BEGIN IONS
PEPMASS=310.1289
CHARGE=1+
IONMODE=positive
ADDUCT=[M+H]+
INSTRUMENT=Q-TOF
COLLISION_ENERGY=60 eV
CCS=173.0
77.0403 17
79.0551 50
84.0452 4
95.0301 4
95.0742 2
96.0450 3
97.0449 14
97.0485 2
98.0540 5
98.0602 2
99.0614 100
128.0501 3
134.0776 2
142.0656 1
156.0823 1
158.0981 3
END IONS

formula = C13H21F2NO3S
rdbe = 3
smiles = C1(S(=O)(=O)CC(=O)NC2CCC(F)(F)CC2)CCCC1
name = 2-(cyclopentanesulfonyl)-N-(4,4-difluorocyclohexyl)acetamide
